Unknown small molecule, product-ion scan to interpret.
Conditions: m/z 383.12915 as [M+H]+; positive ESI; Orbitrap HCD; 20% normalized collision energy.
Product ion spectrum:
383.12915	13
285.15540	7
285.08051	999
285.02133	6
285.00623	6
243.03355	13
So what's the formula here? C18H18N6O2S. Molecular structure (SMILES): n1nc2c3ccccc3n(C(C)C)c2nc1SCC(=O)Nc1cc(C)on1.
